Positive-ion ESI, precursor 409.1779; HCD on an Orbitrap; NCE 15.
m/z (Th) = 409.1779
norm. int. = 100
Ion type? [M+H]+. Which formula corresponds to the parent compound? C21H21FN6O2.
